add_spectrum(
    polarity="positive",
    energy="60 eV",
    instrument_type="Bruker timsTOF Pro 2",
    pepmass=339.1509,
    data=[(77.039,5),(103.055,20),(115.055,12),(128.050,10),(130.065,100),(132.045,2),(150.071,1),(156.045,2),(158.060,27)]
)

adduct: [M+H]+
neutral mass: 338.1431
candidate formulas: C20H19FN2O2 (+1.7 ppm), C9H22ClF3N6O2 (-2.6 ppm), C17H23ClF4 (+3.5 ppm), C15H22N4O3S (+7.0 ppm), C11H23ClN6O4 (-9.8 ppm); 52 CHNOPSFCl formulas within 10 ppm
formula: C20H19FN2O2
diagnostic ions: 77.039 = phenyl
smiles: c1(CN2CCOC(c3ccccc3F)C2)cc2ccccc2[nH]c1=O
